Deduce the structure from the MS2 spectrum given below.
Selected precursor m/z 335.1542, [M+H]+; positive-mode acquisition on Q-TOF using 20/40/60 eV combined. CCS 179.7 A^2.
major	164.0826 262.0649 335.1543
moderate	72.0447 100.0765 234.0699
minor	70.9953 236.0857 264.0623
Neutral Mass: 334.1463
Formula: C16H22N4O2S
Smiles: c1(C)c(C)nn(C)c(=O)c1-c1nc(C)c(C(=O)N(CC)CC)s1
